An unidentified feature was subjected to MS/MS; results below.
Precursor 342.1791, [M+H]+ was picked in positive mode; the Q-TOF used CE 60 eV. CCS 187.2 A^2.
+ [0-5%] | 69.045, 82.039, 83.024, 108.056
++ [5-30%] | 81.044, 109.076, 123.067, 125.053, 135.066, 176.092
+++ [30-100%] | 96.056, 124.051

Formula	C15H19N9O
Smiles	Cc1nc2cncc(N3CCN(C(=O)Nc4ccn(C)n4)CC3)n2n1
